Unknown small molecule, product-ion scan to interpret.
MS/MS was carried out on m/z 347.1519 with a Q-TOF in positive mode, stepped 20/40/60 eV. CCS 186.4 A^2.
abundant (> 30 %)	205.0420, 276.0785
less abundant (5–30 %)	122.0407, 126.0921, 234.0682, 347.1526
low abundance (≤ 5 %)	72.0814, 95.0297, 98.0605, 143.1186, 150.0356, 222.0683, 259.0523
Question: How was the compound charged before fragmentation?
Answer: [M+H]+
Question: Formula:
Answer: C17H19FN4O3
Question: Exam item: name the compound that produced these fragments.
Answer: 1-(2-fluorophenyl)-4-hydroxy-N-[3-oxo-3-(pyrrolidin-1-yl)propyl]-1H-pyrazole-3-carboxamide
Question: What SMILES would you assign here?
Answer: c1ccc(-n2cc(O)c(C(=O)NCCC(=O)N3CCCC3)n2)c(F)c1
